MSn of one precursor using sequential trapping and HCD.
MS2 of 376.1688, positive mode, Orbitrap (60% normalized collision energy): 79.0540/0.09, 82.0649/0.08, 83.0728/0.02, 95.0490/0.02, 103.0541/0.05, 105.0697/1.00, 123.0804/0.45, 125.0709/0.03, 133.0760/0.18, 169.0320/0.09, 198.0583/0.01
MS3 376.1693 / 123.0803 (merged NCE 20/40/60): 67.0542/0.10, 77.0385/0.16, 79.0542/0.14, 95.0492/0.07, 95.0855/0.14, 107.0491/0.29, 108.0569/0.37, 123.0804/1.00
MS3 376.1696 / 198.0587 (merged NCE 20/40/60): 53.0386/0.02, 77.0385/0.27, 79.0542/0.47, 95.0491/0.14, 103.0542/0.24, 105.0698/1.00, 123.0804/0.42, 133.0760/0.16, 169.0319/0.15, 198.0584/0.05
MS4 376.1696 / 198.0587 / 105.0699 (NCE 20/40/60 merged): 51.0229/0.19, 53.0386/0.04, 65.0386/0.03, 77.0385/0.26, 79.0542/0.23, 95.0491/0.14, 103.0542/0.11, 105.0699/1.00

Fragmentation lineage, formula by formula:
C19H26N3O3S+, minus C10H14N2O gives C9H12NO2S+, minus CH3NO2S gives C8H9+
ADDUCT: [M+H]+
FORMULA: C19H25N3O3S
SMILES: Cc1ccc(C)c(S(=O)(=O)N2CCCC(Oc3cc(C)nc(C)n3)C2)c1
